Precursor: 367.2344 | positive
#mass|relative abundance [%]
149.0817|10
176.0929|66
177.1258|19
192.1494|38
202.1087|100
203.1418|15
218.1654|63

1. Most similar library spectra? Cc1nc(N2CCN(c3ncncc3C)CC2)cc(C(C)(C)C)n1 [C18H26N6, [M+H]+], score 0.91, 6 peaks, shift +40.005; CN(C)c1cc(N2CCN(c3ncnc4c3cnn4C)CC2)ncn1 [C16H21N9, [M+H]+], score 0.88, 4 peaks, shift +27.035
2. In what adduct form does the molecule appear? [M+H]+
3. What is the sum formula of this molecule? C19H26N8
4. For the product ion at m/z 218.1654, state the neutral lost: C6H7N5
5. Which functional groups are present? piperazine; imidazole; pyrimidine
6. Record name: 6-[4-(6-tert-butyl-2-methylpyrimidin-4-yl)piperazin-1-yl]-7-methyl-7H-purine
7. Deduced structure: Cc1nc(N2CCN(c3ncnc4ncn(C)c34)CC2)cc(C(C)(C)C)n1
8. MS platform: Orbitrap ID-X
9. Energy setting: NCE 60%
